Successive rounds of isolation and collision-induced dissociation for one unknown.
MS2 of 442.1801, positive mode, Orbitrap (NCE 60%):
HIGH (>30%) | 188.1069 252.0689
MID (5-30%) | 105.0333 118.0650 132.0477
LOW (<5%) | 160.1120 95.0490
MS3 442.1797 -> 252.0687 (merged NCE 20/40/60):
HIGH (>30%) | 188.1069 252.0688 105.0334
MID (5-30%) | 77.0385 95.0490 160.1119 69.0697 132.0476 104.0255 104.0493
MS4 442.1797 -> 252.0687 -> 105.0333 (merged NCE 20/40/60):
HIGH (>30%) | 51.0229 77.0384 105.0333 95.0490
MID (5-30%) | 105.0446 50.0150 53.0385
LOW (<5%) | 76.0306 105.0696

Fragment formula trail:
C23H28N3O4S+ -(C11H14N2O)-> C12H14NO3S+ -(C5H9NO2S)-> C7H5O+
- Selected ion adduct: [M+H]+
- Give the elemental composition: C23H27N3O4S
- Structure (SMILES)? CCNC(=O)C1Cc2ccccc2N1C(=O)c1ccc(S(=O)(=O)N2CCCCC2)cc1
